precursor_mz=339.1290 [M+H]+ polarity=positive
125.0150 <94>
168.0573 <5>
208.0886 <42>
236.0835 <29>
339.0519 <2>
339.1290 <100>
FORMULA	C17H23ClN2OS
DIAGNOSTIC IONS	125.0150 = chlorobenzyl
SMILES	O=C(C1CCCN(Cc2ccccc2Cl)C1)N1CCSCC1
INSTRUMENT	Orbitrap ID-X
COLLISION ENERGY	stepped or merged NCE 20/45/60
